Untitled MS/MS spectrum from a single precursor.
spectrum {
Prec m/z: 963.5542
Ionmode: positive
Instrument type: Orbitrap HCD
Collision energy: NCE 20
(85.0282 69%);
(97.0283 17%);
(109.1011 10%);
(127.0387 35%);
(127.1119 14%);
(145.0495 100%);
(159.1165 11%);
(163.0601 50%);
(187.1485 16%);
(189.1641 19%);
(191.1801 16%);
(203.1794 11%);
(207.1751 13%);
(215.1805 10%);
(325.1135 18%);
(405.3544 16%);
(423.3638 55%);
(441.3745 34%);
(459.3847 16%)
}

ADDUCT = [M+H]+
FORMULA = C48H82O19
CLASS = Steroidal glycosides
SMILES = CC(CCC(OC1OC(COC2OC(CO)C(O)C(O)C2O)C(O)C(O)C1O)C(C)(C)O)C1CCC2(C)C3CC=C4C(CCC(OC5OC(CO)C(O)C(O)C5O)C4(C)C)C3(C)C(O)CC12C
NAME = Mogroside III
MAIN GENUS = Siraitia
